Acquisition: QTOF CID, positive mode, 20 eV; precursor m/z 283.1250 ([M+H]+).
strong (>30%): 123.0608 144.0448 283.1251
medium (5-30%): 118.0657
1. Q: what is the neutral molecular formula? C17H15FN2O
2. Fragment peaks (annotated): 144.0448 C9H6NO+; 123.0608 C8H8F+; 118.0657 C8H8N+
3. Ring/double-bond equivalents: 11
4. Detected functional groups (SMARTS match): amide; benzene ring; indole; aryl fluoride
5. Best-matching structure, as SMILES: Cc1cc(CNC(=O)c2ccc3cc[nH]c3c2)ccc1F
6. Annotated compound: N-[(4-fluoro-3-methylphenyl)methyl]-1H-indole-6-carboxamide
